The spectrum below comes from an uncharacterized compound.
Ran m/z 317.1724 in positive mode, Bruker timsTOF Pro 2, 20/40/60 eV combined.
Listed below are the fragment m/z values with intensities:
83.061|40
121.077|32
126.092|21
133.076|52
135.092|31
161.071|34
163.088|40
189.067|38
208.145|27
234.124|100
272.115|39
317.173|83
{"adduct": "[M+H]+", "neutral_mass": "316.1648", "precursor_ion": "C15H21N6O2+", "fragments": "272.115 C13H14N5O2+, 234.124 C12H16N3O2+, 189.067 C10H9N2O2+, 163.088 C9H11N2O+, 161.071 C9H9N2O+, 133.076 C8H9N2+, 121.077 C7H9N2+, 83.061 C4H7N2+", "neutral_losses": "C2H7N (dimethylamine or ethylamine) to 272.115", "formula": "C15H20N6O2", "rdbe": "9", "groups": "amide; lactam; imidazole; pyrazole", "smiles": "CCN1C(=O)CCC(C(=O)Nc2cn[nH]c2)C1c1nccn1C"}
